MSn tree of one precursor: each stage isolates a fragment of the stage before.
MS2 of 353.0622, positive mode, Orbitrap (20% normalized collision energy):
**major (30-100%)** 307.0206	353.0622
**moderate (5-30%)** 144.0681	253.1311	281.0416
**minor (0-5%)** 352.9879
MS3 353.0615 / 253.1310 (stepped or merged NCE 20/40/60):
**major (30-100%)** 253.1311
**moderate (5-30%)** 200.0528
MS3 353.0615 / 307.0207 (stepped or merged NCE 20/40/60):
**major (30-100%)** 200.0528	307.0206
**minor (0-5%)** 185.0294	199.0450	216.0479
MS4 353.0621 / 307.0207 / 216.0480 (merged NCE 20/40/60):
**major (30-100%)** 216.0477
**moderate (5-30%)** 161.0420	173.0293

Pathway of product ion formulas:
C15H17N2O4S2+, minus C2H6O gives C13H11N2O3S2+
Question: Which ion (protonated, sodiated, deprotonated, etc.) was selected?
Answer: [M+H]+
Question: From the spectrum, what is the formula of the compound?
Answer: C15H16N2O4S2
Question: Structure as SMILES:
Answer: CCOC(=O)NS(=O)(=O)c1cnccc1Sc1cccc(C)c1
